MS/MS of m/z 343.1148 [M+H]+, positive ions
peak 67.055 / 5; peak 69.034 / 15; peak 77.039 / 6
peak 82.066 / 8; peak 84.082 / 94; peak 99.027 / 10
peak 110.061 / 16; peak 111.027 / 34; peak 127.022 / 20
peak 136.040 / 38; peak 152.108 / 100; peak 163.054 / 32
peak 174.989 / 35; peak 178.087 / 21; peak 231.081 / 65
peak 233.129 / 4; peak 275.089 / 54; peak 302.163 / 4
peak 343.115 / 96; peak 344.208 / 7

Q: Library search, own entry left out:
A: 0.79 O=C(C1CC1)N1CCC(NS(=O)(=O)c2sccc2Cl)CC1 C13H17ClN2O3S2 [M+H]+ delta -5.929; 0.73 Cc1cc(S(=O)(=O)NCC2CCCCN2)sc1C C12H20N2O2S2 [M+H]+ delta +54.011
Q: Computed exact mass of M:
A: 342.1072
Q: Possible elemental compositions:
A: C15H14N6O4 (-0.4 ppm), C15H22N2O3S2 (+1.0 ppm), C12H18ClF3N4O2 (+1.4 ppm), C14H17F2N4O2P (+5.3 ppm), C8H14ClF3N10 (+9.3 ppm); 83 CHNOPSFCl formulas within 10 ppm
Q: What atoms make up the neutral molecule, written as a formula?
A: C15H22N2O3S2
Q: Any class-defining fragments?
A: 84.082 = tetrahydropyridinium (piperidine type)
Q: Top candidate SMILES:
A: Cc1cc(C)c(S(=O)(=O)NC2CCN(C(=O)C3CC3)CC2)s1
Q: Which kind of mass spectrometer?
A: Bruker timsTOF Pro 2
Q: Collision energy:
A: 20/40/60 eV combined
Q: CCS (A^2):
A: 174.0
